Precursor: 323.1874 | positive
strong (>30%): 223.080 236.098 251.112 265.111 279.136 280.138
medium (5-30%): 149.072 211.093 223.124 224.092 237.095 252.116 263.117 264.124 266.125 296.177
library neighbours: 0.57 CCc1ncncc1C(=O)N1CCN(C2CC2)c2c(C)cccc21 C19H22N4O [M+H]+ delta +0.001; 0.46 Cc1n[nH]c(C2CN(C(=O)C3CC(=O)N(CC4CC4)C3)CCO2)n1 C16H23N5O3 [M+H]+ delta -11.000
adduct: [M+H]+
formula: C19H22N4O
smiles: CC(C)c1ncncc1C(=O)N1CCN(C2CC2)c2ccccc21
instrument: Bruker timsTOF Pro 2
collision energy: 40 eV
ccs: 177.2
